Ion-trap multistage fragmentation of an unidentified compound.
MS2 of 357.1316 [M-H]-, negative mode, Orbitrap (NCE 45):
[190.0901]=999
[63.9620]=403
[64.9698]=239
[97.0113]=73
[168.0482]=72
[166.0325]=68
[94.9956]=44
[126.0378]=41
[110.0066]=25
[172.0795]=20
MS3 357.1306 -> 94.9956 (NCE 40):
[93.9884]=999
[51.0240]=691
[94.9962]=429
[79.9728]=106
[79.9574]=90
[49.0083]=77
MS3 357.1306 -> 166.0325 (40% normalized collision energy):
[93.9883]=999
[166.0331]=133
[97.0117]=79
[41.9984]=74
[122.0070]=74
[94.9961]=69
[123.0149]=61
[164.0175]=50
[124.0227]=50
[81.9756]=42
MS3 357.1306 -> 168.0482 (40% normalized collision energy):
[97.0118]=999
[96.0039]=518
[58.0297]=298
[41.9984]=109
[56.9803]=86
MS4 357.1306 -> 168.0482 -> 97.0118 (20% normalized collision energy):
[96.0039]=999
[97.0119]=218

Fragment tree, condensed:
C16H25N2O3S2- -(C11H22N2O3S)-> C5H3S-
C16H25N2O3S2- -(C8H17NO2S)-> C8H8NOS-
C16H25N2O3S2- -(C8H15NO2S)-> C8H10NOS- -(C3H5NO)-> C5H5S-
Question: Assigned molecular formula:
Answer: C16H26N2O3S2
Question: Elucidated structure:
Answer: CC(=O)NCCc1ccc(S(=O)(=O)NC2CCCCCCC2)s1
